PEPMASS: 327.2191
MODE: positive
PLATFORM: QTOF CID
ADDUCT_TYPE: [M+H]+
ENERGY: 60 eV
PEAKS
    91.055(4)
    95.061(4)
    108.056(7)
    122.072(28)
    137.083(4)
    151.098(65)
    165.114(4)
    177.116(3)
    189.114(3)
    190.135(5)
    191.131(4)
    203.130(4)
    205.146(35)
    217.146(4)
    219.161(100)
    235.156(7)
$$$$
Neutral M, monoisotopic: 326.2107
MolecularFormula: C19H26N4O
Which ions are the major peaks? 219.161 C12H19N4+; 205.146 C11H17N4+; 151.098 C7H11N4+; 122.072 C6H8N3+; 108.056 C5H6N3+
Structural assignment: CN(C)c1nccc(N2CCC(CO)(Cc3ccccc3)CC2)n1
